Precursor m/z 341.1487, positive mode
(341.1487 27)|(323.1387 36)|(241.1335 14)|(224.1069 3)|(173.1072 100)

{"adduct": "[M+H]+", "formula": "C19H20N2O4", "smiles": "CCc1ccc(C2CC(c3ccco3)=NN2C(=O)CCC(=O)O)cc1", "instrument": "Orbitrap ID-X", "collision_energy": "NCE 15%"}
